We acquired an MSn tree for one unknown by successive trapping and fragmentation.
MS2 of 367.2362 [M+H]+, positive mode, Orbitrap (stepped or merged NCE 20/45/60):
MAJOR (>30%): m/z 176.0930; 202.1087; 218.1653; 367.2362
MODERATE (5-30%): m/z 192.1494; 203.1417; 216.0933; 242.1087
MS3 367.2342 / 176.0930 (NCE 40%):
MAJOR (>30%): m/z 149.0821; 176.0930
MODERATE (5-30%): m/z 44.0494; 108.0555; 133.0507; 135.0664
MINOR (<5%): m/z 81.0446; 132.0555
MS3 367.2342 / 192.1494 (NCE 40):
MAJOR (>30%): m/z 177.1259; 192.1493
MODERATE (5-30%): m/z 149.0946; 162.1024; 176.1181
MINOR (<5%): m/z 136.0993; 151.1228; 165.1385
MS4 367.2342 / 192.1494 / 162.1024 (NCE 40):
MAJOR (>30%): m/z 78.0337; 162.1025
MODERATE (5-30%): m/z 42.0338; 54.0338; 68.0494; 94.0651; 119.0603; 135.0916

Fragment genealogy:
C19H27N8+, minus C11H17N3 gives C8H10N5+
C19H27N8+, minus C8H9N5 gives C11H18N3+, minus C2H6 gives C9H12N3+
Which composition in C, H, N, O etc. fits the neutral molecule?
C19H26N8
Name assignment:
6-[4-(6-tert-butyl-2-methylpyrimidin-4-yl)piperazin-1-yl]-7-methyl-7H-purine
Enter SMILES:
Cc1nc(N2CCN(c3ncnc4ncn(C)c34)CC2)cc(C(C)(C)C)n1
